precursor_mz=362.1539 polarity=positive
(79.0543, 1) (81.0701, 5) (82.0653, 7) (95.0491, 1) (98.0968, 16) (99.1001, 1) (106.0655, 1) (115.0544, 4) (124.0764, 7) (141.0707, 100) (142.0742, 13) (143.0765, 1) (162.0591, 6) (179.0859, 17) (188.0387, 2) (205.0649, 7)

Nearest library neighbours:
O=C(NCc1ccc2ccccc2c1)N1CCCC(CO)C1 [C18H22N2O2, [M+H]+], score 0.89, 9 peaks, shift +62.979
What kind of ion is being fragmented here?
[M+H]+
Formulas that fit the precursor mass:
C18H23N3O3S (+1.7 ppm), C12H25F2N3O5S (-4.6 ppm), C18H23F4NS (-5.8 ppm), C11H28N3O6PS (+8.3 ppm), C15H24ClF4NO2 (+9.6 ppm); 77 CHNOPSFCl formulas within 10 ppm
What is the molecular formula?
C18H23N3O3S
What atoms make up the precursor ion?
C18H24N3O3S+
Inferred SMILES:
NS(=O)(=O)CC1CCN(C(=O)NCc2ccc3ccccc3c2)CC1
Instrument:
Bruker timsTOF Pro 2
Energy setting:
40 eV
CCS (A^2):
186.9
